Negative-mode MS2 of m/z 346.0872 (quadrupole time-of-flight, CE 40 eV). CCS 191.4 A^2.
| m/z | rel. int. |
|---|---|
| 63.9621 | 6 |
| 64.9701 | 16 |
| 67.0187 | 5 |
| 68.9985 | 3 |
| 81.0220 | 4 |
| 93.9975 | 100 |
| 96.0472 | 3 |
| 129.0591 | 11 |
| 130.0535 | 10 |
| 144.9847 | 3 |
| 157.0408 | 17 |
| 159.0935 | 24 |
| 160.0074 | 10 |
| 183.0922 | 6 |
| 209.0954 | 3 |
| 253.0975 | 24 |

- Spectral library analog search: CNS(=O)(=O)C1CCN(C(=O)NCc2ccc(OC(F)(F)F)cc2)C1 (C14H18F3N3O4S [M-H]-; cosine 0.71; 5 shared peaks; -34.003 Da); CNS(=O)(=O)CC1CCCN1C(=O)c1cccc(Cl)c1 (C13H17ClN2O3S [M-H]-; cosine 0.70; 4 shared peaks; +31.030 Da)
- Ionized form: [M-H]-
- What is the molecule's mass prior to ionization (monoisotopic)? 347.0940
- Which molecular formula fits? C16H17N3O4S
- Looking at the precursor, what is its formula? C16H16N3O4S-
- Fragment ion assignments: 253.0975 C15H13N2O2-, 159.0935 C10H11N2-, 93.9975 CH4NO2S-
- Which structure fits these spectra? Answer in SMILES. CCn1ccc2ccc(NC(=O)c3coc(S(=O)(=O)NC)c3)cc21
